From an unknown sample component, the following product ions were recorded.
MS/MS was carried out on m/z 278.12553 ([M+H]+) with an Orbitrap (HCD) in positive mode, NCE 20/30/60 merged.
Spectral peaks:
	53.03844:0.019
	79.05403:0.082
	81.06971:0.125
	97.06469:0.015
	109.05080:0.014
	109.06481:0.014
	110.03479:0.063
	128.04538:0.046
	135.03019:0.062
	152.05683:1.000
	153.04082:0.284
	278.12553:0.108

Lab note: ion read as [M+H]+, so M = 278.12553 - 1.0073 = 277.1183 Da.
Only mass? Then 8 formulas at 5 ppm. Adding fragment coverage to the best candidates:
C9H16FN5O4 -1.4 ppm, 22%
C12H15N5O3 +2.8 ppm, 100%
C10H20N3O4P -3.2 ppm, 21%
C12H23NO2S2 +4.4 ppm, 93%
No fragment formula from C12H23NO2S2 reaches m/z 109.05080, yet C12H15N5O3 explains it as C4H5N4+.
Taking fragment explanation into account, C12H15N5O3 ranks highest (+2.8 ppm; RDBE 8).
Proposed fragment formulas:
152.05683 C5H6N5O+, loss of C7H10O2; protonated guanine
135.03019 C5H3N4O+, loss of C7H13NO2
81.06971 C6H9+, loss of C6H7N5O3
79.05403 C6H7+, loss of C6H9N5O3
What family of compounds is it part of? Nucleosides, nucleotides, and analogues / Nucleoside and nucleotide analogues
Conclusion: Entecavir, C12H15N5O3, C=C1C(CO)C(O)CC1n1cnc2c(=O)nc(N)[nH]c21.
Stereochemistry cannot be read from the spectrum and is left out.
